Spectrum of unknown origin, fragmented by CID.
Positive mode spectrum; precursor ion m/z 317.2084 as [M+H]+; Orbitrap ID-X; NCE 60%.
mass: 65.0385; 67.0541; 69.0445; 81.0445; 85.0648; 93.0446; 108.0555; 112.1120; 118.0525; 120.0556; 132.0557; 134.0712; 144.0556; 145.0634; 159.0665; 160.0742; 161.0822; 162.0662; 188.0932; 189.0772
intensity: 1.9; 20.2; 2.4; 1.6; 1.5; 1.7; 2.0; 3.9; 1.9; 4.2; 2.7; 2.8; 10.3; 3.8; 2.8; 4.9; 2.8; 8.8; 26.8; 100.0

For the [M+H]+ case the neutral comes to 317.2084 - 1.0073 = 316.2011 Da.
Against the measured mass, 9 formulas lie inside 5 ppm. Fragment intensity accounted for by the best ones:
C16H24N6O -0.1 ppm, 100%
C8H26ClFN10 -1.0 ppm, 48%
C16H32N2S2 +1.4 ppm, 63%
Second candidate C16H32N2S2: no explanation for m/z 188.0932. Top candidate C16H24N6O: C9H10N5+.
Selected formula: C16H24N6O (error -0.1 ppm, RDBE 8).
Fragments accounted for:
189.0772 C9H9N4O+, loss of C7H16N2
188.0932 C9H10N5+, loss of C7H15NO
162.0662 C8H8N3O+, loss of C8H17N3
160.0742 C8H8N4+, loss of C8H17N2O
145.0634 C8H7N3+, loss of C8H18N3O
144.0556 C8H6N3+, loss of C8H19N3O
120.0556 C6H6N3+, loss of C10H19N3O
112.1120 C7H14N+, loss of C9H11N5O
67.0541 C5H7+, loss of C11H18N6O
Cleaved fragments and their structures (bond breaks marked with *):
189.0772 *C(=O)c1c(C)nn(C)c1-n1cccn1
160.0742 *c1c(C)nn(C)c1-n1cccn1
112.1120 *C1CCCC1N(C)C
67.0541 *C1CCCC1*
So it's Cc1nn(C)c(-n2cccn2)c1C(=O)NC1CCCC1N(C)C, which fits C16H24N6O.
